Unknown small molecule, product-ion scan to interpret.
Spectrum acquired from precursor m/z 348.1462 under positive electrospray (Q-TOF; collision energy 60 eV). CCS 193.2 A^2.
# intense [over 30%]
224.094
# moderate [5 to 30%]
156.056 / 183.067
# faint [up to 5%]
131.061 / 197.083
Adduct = [M+H]+
Formula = C19H17N5O2
Smiles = n1(C)cnc2c(Nc3ccc(Oc4ccc(CO)cc4)cc3)ncnc21
Name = (4-{4-[(9-methyl-9H-purin-6-yl)amino]phenoxy}phenyl)methanol
